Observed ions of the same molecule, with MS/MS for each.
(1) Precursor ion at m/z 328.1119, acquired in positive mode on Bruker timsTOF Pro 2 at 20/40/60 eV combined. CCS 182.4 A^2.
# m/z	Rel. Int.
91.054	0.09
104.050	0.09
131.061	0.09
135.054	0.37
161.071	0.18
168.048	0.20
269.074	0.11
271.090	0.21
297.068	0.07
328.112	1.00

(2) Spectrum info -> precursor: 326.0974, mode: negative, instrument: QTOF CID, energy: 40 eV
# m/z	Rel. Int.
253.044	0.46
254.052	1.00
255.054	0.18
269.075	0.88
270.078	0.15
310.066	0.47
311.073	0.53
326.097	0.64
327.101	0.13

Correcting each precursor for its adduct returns 327.1046 from 328.1119 as [M+H]+; 327.1047 from 326.0974 as [M-H]-.
- Formula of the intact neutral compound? C17H17N3O2S
- Give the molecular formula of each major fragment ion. from the [M+H]+ precursor, 297.068 C16H13N2O2S+; 271.090 C15H15N2OS+; 269.074 C15H13N2OS+; 104.050 C7H6N+
- Connectivity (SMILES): c1cc(C(=O)NC)cc(-c2nc3sc(C)c(CC)c3c(=O)[nH]2)c1
- Which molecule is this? 3-{5-ethyl-6-methyl-4-oxo-3H,4H-thieno[2,3-d]pyrimidin-2-yl}-N-methylbenzamide
